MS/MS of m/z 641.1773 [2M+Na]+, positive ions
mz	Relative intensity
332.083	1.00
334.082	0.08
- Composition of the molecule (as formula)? C17H15N3OS
- Which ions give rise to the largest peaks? 332.083 C17H15N3NaOS+
- Instrument: Bruker timsTOF Pro 2
- CE: 20 eV
- CCS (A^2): 237.7
